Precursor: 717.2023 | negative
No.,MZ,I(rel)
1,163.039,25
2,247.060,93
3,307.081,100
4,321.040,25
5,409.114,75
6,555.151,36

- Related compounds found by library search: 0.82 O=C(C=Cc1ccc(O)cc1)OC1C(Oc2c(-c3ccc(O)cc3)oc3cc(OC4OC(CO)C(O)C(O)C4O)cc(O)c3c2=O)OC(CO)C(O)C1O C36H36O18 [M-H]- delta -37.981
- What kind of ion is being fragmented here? [M-H]-
- Which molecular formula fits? C34H38O17
- What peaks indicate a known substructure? 163.039 = coumarate
- Any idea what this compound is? Aloenin B
- Proposed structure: COc1cc(-c2c(C)cc(OC3OC(CO)C(O)C(O)C3O)cc2OC2OC(CO)C(O)C(O)C2OC(=O)C=Cc2ccc(O)cc2)oc(=O)c1
- Natural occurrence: Aloe vera, Aloe ferox, Aloe castellorum, among others
- Instrument: Orbitrap ID-X
- Collision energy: NCE 20%
